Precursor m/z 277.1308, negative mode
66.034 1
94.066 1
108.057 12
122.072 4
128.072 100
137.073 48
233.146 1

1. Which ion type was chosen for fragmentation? [M-H]-
2. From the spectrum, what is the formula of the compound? C13H18N4O3
3. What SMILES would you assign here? CC1(C(=O)O)CCN(C(=O)Cn2cc(C3CC3)nn2)C1
4. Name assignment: 1-[2-(4-cyclopropyl-1H-1,2,3-triazol-1-yl)acetyl]-3-methylpyrrolidine-3-carboxylic acid
5. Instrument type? Bruker timsTOF Pro 2
6. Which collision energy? 40 eV
7. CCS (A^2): 167.4
